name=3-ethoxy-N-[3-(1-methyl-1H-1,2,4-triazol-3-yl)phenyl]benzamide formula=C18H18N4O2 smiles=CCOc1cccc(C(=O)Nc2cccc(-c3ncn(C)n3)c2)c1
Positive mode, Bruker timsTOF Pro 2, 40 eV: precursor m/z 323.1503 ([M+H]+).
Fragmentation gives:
{77.040, 13} <C6H5+>; {91.055, 9} <C7H7+>; {93.034, 8} <C6H5O+>; {95.050, 4} <C6H7O+>; {121.029, 22} <C7H5O2+>; {121.065, 49} <C8H9O+>; {149.061, 100} <C9H9O2+>; {158.072, 10} <C9H8N3+>; {173.083, 11} <C9H9N4+>; {201.078, 8} <C10H9N4O+>; {305.141, 2} <C18H17N4O+>
Ion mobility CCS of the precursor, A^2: 190.7
